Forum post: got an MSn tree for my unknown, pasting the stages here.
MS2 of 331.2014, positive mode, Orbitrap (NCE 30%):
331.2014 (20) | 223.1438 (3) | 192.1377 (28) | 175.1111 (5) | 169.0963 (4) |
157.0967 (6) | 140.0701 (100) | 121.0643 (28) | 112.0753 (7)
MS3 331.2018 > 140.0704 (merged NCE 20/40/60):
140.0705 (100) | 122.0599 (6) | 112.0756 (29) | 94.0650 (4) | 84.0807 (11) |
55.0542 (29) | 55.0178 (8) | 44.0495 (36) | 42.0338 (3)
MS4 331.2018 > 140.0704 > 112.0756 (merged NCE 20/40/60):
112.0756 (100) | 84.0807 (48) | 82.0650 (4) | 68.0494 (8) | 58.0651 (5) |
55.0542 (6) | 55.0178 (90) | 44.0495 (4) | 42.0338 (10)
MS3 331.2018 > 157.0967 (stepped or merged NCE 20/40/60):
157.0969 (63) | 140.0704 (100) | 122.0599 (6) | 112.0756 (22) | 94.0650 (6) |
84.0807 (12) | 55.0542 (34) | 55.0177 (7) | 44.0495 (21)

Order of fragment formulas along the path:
C19H27N2O3+ -(C12H17NO)-> C7H10NO2+ -(CO)-> C6H10NO+
C19H27N2O3+ -(C12H14O)-> C7H13N2O2+
{"adduct": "[M+H]+", "formula": "C19H26N2O3", "smiles": "COc1ccccc1CC1CCCN1C(=O)C1CCN(C)C(=O)C1"}
